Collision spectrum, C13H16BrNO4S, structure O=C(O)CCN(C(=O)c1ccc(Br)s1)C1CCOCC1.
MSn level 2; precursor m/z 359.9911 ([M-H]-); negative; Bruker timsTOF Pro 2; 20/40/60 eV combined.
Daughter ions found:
INTENSE, 30-100%: [78.920 160.907 287.970]
MODERATE, 5-30%: [359.991]
CCS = 178.2
